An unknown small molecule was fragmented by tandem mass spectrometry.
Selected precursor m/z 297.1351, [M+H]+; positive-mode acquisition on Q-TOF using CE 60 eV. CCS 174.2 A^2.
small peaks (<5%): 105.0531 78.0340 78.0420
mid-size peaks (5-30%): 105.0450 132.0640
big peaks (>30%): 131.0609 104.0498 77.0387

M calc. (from [M+H]+): 297.1351 - 1.0073 = 296.1278 Da
10 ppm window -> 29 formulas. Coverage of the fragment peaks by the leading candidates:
C16H16N4O2 +1.7 ppm, 100%
C13H17FN4O3 -2.2 ppm, 100%
C14H21N2O3P -3.9 ppm, 100%
Tie-break: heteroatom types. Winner C16H16N4O2 (+1.7 ppm, RDBE 11); runner-up C13H17FN4O3 needs more element kinds.
With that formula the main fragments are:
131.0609 C8H7N2+, loss of C8H10N2O2
105.0450 C6H5N2+, loss of C10H12N2O2
104.0498 C7H6N+, loss of C9H11N3O2
78.0340 C5H4N+, loss of C11H13N3O2
Final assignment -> N-({1H-pyrrolo[2,3-b]pyridin-6-yl}methyl)-4,5,6,7-tetrahydro-2,1-benzoxazole-3-carboxamide, C16H16N4O2, O=C(NCc1ccc2cc[nH]c2n1)c1onc2c1CCCC2
